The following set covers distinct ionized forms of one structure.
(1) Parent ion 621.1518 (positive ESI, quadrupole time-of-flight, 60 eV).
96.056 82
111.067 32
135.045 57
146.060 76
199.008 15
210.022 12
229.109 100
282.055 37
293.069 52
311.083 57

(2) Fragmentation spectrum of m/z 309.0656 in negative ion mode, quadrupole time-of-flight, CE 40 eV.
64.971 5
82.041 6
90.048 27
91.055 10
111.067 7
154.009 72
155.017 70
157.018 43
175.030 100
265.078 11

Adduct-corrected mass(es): 310.0723 from 621.1518 as [2M+H]+; 310.0729 from 309.0656 as [M-H]-.
- Deduce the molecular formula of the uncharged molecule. C12H14N4O4S
- Assigned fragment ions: from the [M-H]- precursor, 265.078 C11H13N4O2S-, 175.030 C4H7N4O2S-, 157.018 C4H5N4OS-, 155.017 C7H7O2S-, 90.048 C7H6-
- Give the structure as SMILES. Cc1cc(S(=O)(=O)NCc2nncn2C)ccc1C(=O)O
